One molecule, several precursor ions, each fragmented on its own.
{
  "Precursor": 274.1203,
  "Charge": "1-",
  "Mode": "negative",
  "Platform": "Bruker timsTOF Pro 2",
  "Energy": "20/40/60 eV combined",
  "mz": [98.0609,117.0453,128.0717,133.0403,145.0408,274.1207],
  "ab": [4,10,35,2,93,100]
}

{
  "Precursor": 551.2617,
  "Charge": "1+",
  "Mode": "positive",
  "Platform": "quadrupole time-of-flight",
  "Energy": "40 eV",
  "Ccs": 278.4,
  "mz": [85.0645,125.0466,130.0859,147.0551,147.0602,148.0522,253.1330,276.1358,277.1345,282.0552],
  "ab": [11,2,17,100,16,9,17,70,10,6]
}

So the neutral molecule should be 275.1276 from 274.1203 as [M-H]-; 275.1272 from 551.2617 as [2M+H]+.
- Neutral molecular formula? C14H17N3O3
- For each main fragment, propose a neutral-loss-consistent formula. from the [M-H]- precursor, 145.0408 C8H5N2O-; 128.0717 C6H10NO2-; 117.0453 C7H5N2-; 98.0609 C5H8NO-
- Enter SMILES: O=C(NCc1ccc2[nH]c(=O)[nH]c2c1)C1CCCOC1
